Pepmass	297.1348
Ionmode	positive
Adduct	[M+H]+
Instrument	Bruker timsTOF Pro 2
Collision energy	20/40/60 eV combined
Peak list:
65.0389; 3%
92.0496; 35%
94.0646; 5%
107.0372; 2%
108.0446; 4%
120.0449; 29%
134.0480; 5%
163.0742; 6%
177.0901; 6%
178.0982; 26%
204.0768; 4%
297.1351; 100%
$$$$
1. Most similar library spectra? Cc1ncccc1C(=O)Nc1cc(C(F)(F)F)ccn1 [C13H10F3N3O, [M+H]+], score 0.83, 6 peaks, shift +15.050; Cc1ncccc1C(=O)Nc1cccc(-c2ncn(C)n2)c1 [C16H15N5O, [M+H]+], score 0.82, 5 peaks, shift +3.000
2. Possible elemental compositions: C16H16N4O2 (+0.7 ppm), C16H24OS2 (+2.2 ppm), C8H20N6O4S (+2.9 ppm); 30 CHNOPSFCl formulas within 10 ppm
3. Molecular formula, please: C16H16N4O2
4. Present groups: amide; benzene ring; pyridine
5. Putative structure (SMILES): Cc1ncccc1C(=O)Nc1ccc2oc(N(C)C)nc2c1
6. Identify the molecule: N-[2-(dimethylamino)-1,3-benzoxazol-5-yl]-2-methylpyridine-3-carboxamide
